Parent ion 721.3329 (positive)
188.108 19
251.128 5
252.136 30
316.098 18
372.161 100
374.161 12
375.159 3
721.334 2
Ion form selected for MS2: [2M+Na]+. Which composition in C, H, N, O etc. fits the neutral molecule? C19H27NO3S. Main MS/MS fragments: 372.161 C19H27NNaO3S+, 316.098 C15H19NNaO3S+, 252.136 C15H19NNaO+. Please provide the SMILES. CC(C)(C)S(=O)(=O)Cc1cccc(NC(=O)CC2=CCCCC2)c1. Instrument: Bruker timsTOF Pro 2. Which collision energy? 20/40/60 eV combined. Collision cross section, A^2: 265.7.
